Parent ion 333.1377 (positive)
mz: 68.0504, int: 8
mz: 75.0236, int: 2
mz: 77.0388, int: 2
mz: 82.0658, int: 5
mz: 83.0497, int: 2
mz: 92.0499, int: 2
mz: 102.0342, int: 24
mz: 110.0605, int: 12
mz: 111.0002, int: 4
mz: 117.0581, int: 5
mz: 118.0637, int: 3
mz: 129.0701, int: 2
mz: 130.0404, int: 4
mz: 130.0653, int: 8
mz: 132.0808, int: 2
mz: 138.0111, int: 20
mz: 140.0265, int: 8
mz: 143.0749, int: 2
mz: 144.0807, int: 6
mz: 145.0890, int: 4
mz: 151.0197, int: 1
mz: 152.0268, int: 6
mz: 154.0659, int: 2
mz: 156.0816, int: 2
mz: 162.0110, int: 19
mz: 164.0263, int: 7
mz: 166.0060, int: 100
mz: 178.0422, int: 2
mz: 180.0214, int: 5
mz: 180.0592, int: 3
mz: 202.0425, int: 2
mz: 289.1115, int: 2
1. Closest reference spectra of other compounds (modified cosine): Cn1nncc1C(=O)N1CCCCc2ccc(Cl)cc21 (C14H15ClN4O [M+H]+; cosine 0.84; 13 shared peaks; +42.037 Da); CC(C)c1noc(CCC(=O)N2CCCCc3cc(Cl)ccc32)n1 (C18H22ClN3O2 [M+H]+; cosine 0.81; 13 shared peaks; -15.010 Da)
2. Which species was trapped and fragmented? [M+H]+
3. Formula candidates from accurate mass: C14H14F2N8 (-1.6 ppm), C11H21ClN8S (+1.8 ppm), C11H23F3N4S2 (-3.6 ppm), C18H21ClN2O2 (+3.8 ppm), C18H18F2N2O2 (-9.7 ppm); 64 CHNOPSFCl formulas within 10 ppm
4. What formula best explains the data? C18H21ClN2O2
5. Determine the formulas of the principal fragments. 166.0060 C8H5ClNO+, 138.0111 C7H5ClN+, 102.0342 C7H4N+
6. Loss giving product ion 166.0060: C10H17NO
7. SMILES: Cc1noc(C)c1CCC(=O)N1CCCCc2cc(Cl)ccc21
8. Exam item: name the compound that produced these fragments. 1-(7-chloro-2,3,4,5-tetrahydro-1H-1-benzazepin-1-yl)-3-(3,5-dimethyl-1,2-oxazol-4-yl)propan-1-one
9. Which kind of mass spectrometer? Bruker timsTOF Pro 2
10. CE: 60 eV
